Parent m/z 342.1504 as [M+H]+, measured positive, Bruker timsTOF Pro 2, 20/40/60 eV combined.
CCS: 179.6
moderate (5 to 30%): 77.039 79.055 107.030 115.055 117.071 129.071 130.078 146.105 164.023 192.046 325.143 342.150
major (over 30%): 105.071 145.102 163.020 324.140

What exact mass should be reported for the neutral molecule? 341.1427
Which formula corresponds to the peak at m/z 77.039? C6H5+
Assigned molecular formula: C20H20FNO3
What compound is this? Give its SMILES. Cc1ccc(CC(CO)CNC(=O)c2cc3cc(F)ccc3o2)cc1
